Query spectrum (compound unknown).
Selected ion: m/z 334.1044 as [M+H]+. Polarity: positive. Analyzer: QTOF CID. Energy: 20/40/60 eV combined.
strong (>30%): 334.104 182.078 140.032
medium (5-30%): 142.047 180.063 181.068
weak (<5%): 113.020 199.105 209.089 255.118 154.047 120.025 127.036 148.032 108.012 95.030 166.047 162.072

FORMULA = C13H17F2N3O3S
SMILES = CS(=O)(=O)NCC(=O)NC1CCN(c2ccc(F)cc2F)C1
